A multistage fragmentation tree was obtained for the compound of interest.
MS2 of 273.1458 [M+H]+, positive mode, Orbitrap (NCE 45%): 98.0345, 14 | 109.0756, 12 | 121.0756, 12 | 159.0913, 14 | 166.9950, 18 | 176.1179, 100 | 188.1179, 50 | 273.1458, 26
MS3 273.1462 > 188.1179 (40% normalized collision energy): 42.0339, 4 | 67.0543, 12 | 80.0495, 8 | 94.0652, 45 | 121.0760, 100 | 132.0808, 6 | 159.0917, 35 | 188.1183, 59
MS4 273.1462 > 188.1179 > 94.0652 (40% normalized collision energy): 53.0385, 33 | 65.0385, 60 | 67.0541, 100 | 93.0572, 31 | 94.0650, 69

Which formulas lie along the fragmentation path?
C13H17N6O+ -(C2H3N3O)-> C11H14N3+
- Empirical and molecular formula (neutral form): C13H16N6O
- Molecular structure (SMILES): O=c1[nH]nc(CNc2nc(C3CC3)nc3c2CCC3)[nH]1
